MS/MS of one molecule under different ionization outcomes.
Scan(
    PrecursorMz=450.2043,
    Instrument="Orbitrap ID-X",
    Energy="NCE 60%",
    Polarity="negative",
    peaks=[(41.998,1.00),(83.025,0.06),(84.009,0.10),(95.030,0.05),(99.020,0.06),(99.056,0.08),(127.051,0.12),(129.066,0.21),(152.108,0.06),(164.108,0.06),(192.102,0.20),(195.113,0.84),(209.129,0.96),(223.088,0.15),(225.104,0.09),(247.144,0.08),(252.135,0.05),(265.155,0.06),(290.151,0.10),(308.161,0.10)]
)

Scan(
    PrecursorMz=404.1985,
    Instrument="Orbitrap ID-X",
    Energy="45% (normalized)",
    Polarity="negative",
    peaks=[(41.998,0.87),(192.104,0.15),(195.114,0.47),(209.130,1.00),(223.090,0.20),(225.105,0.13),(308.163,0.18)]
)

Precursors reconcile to 405.2061 from 450.2043 as [M+HCOO]-, 405.2058 from 404.1985 as [M-H]-.
FORMULA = C21H28FN3O4
FRAGMENTS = from the [M-H]- precursor, 308.163 C15H22N3O4-, 223.090 C11H12FN2O2-, 209.130 C11H17N2O2-, 195.114 C10H15N2O2-, 41.998 CNO-
SMILES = CC1CC(C)CC2(C1)NC(=O)N(CC(=O)NC(C)C(O)c1ccc(F)cc1)C2=O
